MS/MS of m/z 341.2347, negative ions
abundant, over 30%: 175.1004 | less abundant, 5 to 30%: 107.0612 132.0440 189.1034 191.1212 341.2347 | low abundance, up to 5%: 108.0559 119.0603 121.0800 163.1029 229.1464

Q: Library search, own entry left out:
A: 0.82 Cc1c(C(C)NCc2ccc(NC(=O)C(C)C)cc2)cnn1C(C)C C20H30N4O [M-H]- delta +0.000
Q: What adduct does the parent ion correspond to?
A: [M-H]-
Q: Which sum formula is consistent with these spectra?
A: C20H30N4O
Q: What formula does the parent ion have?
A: C20H29N4O-
Q: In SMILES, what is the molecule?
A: n1cc(C(C)NCc2ccc(NC(=O)CCC)cc2)c(C)n1C(C)C
Q: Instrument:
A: Bruker timsTOF Pro 2
Q: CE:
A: 40 eV
Q: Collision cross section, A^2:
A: 187.9
